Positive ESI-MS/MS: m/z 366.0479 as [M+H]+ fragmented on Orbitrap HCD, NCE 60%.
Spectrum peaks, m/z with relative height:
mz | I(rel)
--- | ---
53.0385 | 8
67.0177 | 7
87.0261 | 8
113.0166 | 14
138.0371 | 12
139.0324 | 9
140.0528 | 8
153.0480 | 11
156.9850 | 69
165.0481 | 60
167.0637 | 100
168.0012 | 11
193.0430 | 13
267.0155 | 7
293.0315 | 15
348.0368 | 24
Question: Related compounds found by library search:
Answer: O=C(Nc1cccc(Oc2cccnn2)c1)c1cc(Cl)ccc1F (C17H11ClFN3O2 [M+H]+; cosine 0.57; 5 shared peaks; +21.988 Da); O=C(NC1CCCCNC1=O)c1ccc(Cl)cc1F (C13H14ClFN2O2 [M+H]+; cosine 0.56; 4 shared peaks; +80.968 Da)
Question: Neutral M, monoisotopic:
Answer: 365.0401
Question: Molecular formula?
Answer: C16H13ClFN3O2S
Question: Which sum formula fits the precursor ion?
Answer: C16H14ClFN3O2S+
Question: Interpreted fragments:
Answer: 348.0368 C16H12ClFN3OS+, 193.0430 C9H9N2OS+, 167.0637 C8H11N2S+, 165.0481 C8H9N2S+, 156.9850 C7H3ClFO+, 153.0480 C7H9N2S+
Question: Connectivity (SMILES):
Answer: Cc1sc2nc(C)c(NC(=O)c3c(F)cccc3Cl)c(=O)n2c1C
